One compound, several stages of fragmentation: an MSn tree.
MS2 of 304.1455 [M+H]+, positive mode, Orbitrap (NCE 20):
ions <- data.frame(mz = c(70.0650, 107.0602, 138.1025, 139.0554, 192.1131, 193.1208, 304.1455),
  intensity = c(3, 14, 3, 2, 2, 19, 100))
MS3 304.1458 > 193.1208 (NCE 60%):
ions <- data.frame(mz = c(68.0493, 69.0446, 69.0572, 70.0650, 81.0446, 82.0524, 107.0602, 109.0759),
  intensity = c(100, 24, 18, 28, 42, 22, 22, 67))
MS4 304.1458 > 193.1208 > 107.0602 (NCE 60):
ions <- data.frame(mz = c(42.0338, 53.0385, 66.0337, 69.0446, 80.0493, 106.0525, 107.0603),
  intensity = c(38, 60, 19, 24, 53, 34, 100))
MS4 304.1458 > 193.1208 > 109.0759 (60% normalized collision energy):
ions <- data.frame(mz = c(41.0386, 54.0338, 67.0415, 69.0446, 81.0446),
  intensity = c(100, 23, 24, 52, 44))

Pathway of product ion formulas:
C16H19FN3O2+ -(C6H4FO)-> C10H15N3O+ -(C4H8NO)-> C6H7N2+
C16H19FN3O2+ -(C6H4FO)-> C10H15N3O+ -(C4H6NO)-> C6H9N2+
Formula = C16H18FN3O2
Smiles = CC(Oc1ccccc1F)C(=O)N1CC(Cn2ccnc2)C1
Name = 2-(2-fluorophenoxy)-1-{3-[(1H-imidazol-1-yl)methyl]azetidin-1-yl}propan-1-one
